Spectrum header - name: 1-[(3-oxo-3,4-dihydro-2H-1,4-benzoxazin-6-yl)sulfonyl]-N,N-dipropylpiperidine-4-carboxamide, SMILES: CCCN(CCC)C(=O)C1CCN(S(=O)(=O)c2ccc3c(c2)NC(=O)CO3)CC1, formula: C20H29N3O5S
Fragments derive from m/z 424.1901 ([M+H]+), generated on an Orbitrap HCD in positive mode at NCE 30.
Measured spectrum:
82.0649 0.07 (C5H8N+)
102.1275 0.91 (C6H16N+)
126.0549 0.02
212.0015 0.34 (C8H6NO4S+)
241.0280 0.57 (C9H9N2O4S+)
275.1429 0.03
295.0752 1.00 (C13H15N2O4S+)
323.0701 0.39 (C14H15N2O5S+)
424.1904 0.15 (C20H30N3O5S+)
